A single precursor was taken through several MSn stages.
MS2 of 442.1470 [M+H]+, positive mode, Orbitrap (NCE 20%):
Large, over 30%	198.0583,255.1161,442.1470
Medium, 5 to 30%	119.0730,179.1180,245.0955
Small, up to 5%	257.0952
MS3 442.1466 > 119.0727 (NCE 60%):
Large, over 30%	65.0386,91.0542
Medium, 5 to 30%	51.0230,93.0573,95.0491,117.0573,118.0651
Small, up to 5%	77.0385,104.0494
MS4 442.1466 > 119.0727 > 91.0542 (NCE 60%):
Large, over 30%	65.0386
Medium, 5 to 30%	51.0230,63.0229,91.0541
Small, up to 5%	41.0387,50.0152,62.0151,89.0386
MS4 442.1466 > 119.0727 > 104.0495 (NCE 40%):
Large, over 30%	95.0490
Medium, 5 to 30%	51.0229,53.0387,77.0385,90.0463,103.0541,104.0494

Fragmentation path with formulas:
C19H28N3O5S2+ -(C11H19N2O5S2)-> C8H9N+ -(CH2N)-> C7H7+
C19H28N3O5S2+ -(C11H19N2O5S2)-> C8H9N+ -(CH3)-> C7H6N+
Which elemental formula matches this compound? C19H27N3O5S2
Any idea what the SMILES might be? CN(CCOc1ccc(NS(C)(=O)=O)cc1)CCc1ccc(NS(C)(=O)=O)cc1
Compound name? Dofetilide
